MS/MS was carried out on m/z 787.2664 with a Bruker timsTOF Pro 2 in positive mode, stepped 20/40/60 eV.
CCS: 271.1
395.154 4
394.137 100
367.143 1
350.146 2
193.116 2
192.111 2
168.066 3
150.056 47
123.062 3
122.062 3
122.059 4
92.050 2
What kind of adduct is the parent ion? [2M+H]+. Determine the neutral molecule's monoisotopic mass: 393.1300. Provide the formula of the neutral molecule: C19H18F3N3O3. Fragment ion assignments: 394.137 C19H19F3N3O3+, 122.059 C7H8NO+. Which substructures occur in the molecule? amide; lactam; methoxy; benzene ring; pyridine; piperazine; trifluoromethyl. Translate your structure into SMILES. COc1cc(C)cnc1C(=O)N1CCNC(=O)C1c1ccc(C(F)(F)F)cc1.
